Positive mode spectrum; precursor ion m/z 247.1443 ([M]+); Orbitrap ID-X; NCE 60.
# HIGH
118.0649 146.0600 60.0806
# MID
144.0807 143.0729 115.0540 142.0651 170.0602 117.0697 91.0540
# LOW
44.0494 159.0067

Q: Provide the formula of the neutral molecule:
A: C14H19N2O2+
Q: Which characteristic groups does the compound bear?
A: carboxylic acid, quaternary ammonium, benzene ring, indole
Q: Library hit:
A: Hypaphorine
Q: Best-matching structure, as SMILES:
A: C[N+](C)(C)C(Cc1c[nH]c2ccccc12)C(=O)O
